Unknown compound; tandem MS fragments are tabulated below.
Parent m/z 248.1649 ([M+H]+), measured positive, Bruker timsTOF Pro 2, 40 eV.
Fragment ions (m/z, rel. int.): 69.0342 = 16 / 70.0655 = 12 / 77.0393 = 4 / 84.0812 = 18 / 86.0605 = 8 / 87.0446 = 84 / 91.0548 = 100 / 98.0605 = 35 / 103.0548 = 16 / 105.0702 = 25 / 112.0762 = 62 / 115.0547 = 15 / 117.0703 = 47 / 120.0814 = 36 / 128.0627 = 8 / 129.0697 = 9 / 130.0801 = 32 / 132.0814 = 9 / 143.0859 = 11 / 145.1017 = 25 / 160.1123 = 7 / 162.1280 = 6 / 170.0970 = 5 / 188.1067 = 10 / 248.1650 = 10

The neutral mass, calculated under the [M+H]+ assumption, is 248.1649 - 1.0073 = 247.1576 Da.
For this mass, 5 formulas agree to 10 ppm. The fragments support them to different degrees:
C8H21N7S -1.2 ppm, 5%
C15H21NO2 +1.6 ppm, 94%
C12H22FNO3 -3.0 ppm, 39%
C10H22ClN5 +5.1 ppm, 5%
C8H18FN7O +7.8 ppm, 50%
Looks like C15H21NO2 is the answer: fragments fit, +1.6 ppm, RDBE 6.
Major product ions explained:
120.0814 C8H10N+, loss of C7H12O2
117.0703 C9H9+, loss of C6H13NO2
112.0762 C6H10NO+, loss of C9H12O
91.0548 C7H7+, loss of C8H15NO2; benzyl/tropylium
87.0446 C4H7O2+, loss of C11H15N
Proposed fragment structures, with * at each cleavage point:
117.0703 *CC(C*)c1ccccc1
91.0548 *C(*)c1ccccc1
87.0446 *CCCC(=O)O
On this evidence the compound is 4-(2-methyl-4-phenylpyrrolidin-1-yl)butanoic acid (C15H21NO2), SMILES CC1CC(c2ccccc2)CN1CCCC(=O)O.
